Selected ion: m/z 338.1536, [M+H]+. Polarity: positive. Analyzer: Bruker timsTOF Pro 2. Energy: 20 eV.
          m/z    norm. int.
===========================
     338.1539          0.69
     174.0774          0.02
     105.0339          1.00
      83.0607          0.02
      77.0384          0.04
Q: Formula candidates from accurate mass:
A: C16H20F5NO (-0.5 ppm), C16H23N3O3S (+0.9 ppm), C13H24ClF4NO2 (+9.4 ppm), C11H21F2N7OS (-9.8 ppm); 47 CHNOPSFCl formulas within 10 ppm
Q: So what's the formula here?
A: C16H23N3O3S
Q: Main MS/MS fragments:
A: 105.0339 C7H5O+, 77.0384 C6H5+
Q: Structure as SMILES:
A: O=C(c1ccccc1)N1CCN(S(=O)(=O)N2CCCCC2)CC1
Q: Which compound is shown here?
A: 1-benzoyl-4-(piperidine-1-sulfonyl)piperazine
